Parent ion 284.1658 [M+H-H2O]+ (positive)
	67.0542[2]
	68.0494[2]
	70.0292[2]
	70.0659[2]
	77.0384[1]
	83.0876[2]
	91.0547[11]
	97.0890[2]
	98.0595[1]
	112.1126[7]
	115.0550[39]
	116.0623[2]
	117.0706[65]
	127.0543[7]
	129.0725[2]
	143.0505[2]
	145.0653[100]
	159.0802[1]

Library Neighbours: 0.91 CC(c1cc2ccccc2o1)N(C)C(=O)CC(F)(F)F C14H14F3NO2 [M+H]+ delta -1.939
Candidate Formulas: C8H24FN7O2S (-1.8 ppm), C18H23NO3 (+4.3 ppm), C12H24N5O2P (+7.7 ppm); 17 CHNOPSFCl formulas within 10 ppm
Formula: C18H23NO3
Groups: amide; alcohol; benzene ring; furan
Smiles: CC(C(=O)N(CC(C)(C)O)C1CC1)c1cc2ccccc2o1
Instrument: Bruker timsTOF Pro 2
Collision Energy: 40 eV
